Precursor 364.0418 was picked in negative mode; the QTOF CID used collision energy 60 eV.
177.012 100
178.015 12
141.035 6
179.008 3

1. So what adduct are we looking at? [M-H]-
2. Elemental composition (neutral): C17H16ClNO4S
3. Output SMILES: C1(NC(=O)COc2ccc(Cl)c3ccccc23)(C(=O)O)CCSC1
